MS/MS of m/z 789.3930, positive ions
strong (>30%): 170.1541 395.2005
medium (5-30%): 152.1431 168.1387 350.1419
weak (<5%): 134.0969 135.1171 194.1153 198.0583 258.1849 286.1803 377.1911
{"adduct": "[2M+H]+", "formula": "C20H30N2O4S", "precursor_ion": "C40H61N4O8S2+", "fragments": "350.1419 C18H24NO4S+, 170.1541 C10H20NO+, 168.1387 C10H18NO+, 152.1431 C10H18N+", "rdbe": "7", "smiles": "N1(C(=O)Cc2ccc(S(=O)(=O)NCC)cc2)CCC(C2CCCOC2)CC1", "name": "N-ethyl-4-{2-[4-(oxan-3-yl)piperidin-1-yl]-2-oxoethyl}benzene-1-sulfonamide", "instrument": "Bruker timsTOF Pro 2", "collision_energy": "60 eV", "ccs": "281.1"}
